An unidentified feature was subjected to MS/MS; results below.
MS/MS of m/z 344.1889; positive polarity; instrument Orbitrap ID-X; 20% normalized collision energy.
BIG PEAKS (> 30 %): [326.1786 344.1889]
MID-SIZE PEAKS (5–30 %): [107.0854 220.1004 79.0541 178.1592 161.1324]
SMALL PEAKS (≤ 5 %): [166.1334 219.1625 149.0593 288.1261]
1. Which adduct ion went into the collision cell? [M+H]+
2. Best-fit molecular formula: C17H29NO4S
3. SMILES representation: CC(C)S(=O)(=O)CC(=O)N1CC(C)(C)OC2(CC3CCC2C3)C1
